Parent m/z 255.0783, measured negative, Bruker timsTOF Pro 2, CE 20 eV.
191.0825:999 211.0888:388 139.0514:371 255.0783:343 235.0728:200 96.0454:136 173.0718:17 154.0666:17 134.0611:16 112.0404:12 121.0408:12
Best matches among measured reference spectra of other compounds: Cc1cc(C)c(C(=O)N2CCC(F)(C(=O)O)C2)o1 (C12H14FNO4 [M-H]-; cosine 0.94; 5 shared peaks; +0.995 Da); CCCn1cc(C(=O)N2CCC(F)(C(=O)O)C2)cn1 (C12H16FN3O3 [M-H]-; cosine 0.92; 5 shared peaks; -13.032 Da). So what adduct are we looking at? [M-H]-. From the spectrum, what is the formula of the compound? C11H13FN2O4. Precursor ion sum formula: C11H12FN2O4-. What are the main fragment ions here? 235.0728 C11H11N2O4-, 211.0888 C10H12FN2O2-, 191.0825 C10H11N2O2-, 139.0514 C6H7N2O2-, 96.0454 C5H6NO-. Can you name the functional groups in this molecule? carboxylic acid; amide; pyrrolidine. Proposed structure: C1N(C(=O)c2c(C)noc2C)CCC1(F)C(=O)O.
